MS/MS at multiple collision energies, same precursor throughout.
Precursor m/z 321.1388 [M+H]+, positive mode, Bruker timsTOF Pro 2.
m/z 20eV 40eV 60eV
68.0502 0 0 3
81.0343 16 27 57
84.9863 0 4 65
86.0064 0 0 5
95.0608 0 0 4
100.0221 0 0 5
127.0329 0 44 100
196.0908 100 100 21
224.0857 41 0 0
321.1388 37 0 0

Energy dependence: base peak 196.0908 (C9H14N3S+) at low CE -> 127.0329 (C5H7N2S+) at high CE.
Fragments	224.0857 C10H14N3OS+; 196.0908 C9H14N3S+; 127.0329 C5H7N2S+; 84.9863 C2HN2S+; 81.0343 C5H5O+
Formula	C15H20N4O2S
Smiles	CC(C)c1nnc(N2CCCC2C(=O)NCc2ccco2)s1
Name	N-[(furan-2-yl)methyl]-1-[5-(propan-2-yl)-1,3,4-thiadiazol-2-yl]pyrrolidine-2-carboxamide
